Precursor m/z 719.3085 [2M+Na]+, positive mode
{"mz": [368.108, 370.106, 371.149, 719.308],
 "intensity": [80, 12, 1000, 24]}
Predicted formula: C20H20N4O2
Which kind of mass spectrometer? Bruker timsTOF Pro 2
Collision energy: 20 eV
Collision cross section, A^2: 254.3
